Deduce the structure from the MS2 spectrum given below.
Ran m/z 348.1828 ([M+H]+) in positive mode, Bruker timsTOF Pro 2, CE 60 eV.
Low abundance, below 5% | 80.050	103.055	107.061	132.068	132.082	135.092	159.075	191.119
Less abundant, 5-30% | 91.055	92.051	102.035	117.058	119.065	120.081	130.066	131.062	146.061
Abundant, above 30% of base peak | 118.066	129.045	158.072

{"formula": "C20H21N5O", "smiles": "CCN1C(=O)CC(CNc2cnc3ccccc3n2)C1c1cccnc1"}
